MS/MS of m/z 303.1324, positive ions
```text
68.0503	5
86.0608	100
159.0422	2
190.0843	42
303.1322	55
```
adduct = [M+H]+
candidate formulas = C9H23FN4O2S2 (+1.6 ppm), C10H19N6O3P (-1.7 ppm), C14H17F3N2O2 (+3.0 ppm), C14H20F2N2OS (-4.4 ppm); 38 CHNOPSFCl formulas within 10 ppm
formula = C14H17F3N2O2
fragments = 190.0843 C9H11F3N+, 86.0608 C4H8NO+, 68.0503 C4H6N+
smiles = CN(Cc1cccc(C(F)(F)F)c1)C(=O)C1CC(O)CN1
name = 4-hydroxy-N-methyl-N-{[3-(trifluoromethyl)phenyl]methyl}pyrrolidine-2-carboxamide
instrument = Bruker timsTOF Pro 2
collision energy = 20 eV
ccs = 168.1
